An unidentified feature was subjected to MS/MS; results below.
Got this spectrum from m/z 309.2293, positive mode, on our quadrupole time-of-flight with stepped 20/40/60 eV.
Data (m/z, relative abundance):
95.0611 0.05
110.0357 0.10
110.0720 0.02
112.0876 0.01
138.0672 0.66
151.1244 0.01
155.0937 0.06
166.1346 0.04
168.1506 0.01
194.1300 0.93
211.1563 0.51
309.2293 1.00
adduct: [M+H]+
neutral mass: 308.2212
precursor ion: C16H29N4O2+
fragments: 211.1563 C10H19N4O+; 194.1300 C10H16N3O+; 155.0937 C6H11N4O+; 138.0672 C6H8N3O+; 95.0611 C5H7N2+
formula: C16H28N4O2
rdbe: 5
groups: urea, pyrazole
smiles: CCc1c(NC(=O)NC2(C)CCOCC2)cnn1CC(C)C
